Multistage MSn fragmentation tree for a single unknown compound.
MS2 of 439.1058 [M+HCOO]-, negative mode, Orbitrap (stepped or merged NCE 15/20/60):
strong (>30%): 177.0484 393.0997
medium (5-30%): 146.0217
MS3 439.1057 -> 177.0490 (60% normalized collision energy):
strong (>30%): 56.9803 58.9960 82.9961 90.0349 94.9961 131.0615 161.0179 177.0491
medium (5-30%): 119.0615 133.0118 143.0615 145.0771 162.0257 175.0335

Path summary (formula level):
C19H18F3N4O3S- -(C10H9F3N2O3)-> C9H9N2S-
Q: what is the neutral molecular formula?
C18H17F3N4OS
Please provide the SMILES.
Cc1nn(CCNC(=O)c2ccc(C(F)(F)F)nc2)c(C)c1-c1ccsc1
